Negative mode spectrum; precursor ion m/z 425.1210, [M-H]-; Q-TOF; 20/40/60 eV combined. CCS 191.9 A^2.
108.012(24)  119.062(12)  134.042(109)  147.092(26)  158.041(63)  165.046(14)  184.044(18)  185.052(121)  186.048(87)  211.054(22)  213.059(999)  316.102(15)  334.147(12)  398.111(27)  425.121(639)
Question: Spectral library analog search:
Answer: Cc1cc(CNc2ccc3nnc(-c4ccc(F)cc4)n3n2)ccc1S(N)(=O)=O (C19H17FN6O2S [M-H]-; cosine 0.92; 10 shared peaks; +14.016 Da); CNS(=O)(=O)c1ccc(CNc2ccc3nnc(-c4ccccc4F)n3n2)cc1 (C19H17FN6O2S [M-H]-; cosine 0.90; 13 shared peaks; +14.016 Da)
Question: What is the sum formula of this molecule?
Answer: C20H19FN6O2S
Question: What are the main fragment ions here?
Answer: 213.059 C11H6FN4-
Question: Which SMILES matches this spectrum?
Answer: CCNS(=O)(=O)c1ccc(CNc2ccc3nnc(-c4cccc(F)c4)n3n2)cc1
